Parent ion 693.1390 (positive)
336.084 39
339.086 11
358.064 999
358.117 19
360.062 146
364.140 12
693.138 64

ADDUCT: [2M+Na]+
FORMULA: C17H18ClNO2S
PRECURSOR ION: C34H36Cl2N2NaO4S2+
INSTRUMENT: Bruker timsTOF Pro 2
COLLISION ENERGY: 20 eV
CCS: 243.8
